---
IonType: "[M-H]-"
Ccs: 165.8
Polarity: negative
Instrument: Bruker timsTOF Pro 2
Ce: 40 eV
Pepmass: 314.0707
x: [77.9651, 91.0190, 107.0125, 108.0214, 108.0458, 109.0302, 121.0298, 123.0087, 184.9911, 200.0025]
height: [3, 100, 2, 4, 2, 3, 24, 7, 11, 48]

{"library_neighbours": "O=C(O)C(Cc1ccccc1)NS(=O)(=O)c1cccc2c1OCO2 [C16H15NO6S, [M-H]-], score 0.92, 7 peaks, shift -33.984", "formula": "C13H17NO6S", "precursor_ion": "C13H16NO6S-", "fragments": "200.0025 C7H6NO4S-; 184.9911 C7H5O4S-; 121.0298 C7H5O2-; 108.0214 C6H4O2-; 91.0190 C6H3O-; 77.9651 NO2S-", "smiles": "CC(C)CC(NS(=O)(=O)c1cccc2c1OCO2)C(=O)O"}
